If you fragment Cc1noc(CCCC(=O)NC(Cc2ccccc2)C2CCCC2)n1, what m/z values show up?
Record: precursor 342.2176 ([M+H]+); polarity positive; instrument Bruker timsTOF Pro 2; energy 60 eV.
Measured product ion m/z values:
m/z 79.055  2, 81.071  2, 91.055  100, 105.071  8, 117.071  3, 125.072  2, 153.067  2
